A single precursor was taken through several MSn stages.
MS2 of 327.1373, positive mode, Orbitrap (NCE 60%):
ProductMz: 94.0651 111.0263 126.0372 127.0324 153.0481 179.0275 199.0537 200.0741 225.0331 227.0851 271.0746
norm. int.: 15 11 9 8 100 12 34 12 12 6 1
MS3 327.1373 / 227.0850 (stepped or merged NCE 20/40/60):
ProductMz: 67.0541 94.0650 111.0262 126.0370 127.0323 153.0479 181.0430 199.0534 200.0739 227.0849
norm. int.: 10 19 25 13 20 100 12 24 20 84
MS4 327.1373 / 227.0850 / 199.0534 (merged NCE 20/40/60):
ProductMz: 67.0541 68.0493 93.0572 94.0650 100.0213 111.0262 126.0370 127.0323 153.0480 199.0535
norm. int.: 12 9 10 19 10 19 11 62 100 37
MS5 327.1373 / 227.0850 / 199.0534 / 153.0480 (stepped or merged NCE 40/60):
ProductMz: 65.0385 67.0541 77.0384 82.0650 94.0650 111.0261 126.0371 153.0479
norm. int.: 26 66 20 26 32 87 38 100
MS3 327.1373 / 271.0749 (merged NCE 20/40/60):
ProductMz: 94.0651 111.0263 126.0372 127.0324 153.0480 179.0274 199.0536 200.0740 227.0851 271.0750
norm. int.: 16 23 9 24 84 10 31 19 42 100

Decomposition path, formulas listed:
C15H23N2O4S+, minus C5H8O2 gives C10H15N2O2S+, minus C2H4 gives C8H11N2O2S+, minus CH2O2 gives C7H9N2S+
C15H23N2O4S+, minus C4H8 gives C11H15N2O4S+
{"adduct": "[M+H]+", "formula": "C15H22N2O4S", "smiles": "CCOC(=O)C1CCc2nc(NC(=O)OC(C)(C)C)sc2C1"}
